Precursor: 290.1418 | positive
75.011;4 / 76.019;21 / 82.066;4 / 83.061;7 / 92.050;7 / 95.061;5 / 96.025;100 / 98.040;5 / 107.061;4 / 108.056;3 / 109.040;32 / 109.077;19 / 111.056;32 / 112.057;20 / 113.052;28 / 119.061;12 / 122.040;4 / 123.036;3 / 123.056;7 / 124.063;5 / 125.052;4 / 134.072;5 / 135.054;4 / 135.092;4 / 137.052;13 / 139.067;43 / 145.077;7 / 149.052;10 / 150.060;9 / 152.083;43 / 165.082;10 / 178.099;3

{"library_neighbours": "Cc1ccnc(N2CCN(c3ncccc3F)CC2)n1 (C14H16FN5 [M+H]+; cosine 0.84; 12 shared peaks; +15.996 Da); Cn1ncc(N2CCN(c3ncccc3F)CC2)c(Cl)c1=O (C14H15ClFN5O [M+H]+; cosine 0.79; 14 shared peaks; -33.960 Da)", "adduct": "[M+H]+", "formula": "C14H16FN5O", "smiles": "Cc1cc(O)nc(N2CCN(c3ncccc3F)CC2)n1", "instrument": "Bruker timsTOF Pro 2", "collision_energy": "60 eV", "ccs": "167.9"}
